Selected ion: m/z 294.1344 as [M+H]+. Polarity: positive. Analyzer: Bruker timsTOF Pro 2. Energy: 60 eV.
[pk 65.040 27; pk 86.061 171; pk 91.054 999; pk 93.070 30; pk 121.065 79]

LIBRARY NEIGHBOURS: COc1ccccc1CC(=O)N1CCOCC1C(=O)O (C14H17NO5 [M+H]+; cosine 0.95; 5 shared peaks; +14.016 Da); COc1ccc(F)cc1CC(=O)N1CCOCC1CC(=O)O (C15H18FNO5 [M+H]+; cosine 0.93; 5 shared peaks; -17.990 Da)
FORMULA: C15H19NO5
FRAGMENTS: 121.065 C8H9O+, 93.070 C7H9+, 91.054 C7H7+, 86.061 C4H8NO+
DIAGNOSTIC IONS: 91.054 = benzyl/tropylium
RDBE: 7
SMILES: COc1ccccc1CC(=O)N1CCOCC1CC(=O)O
